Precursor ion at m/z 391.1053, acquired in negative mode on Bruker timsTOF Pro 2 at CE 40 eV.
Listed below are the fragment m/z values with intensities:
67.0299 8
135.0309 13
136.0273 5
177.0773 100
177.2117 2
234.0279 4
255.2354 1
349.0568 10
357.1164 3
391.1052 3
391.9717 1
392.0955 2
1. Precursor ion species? [M-H]-
2. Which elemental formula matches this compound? C18H18F2N4O2S
3. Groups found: amide, benzene ring, pyrazole, thiazole
4. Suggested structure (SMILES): Cc1sc(NC(=O)c2ccn(C(C)C)n2)nc1-c1ccc(OC(F)F)cc1
